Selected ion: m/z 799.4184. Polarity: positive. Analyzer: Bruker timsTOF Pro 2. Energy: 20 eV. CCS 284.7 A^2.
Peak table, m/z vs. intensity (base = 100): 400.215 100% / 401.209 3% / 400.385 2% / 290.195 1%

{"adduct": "[2M+H]+", "formula": "C21H26FN5O2"}
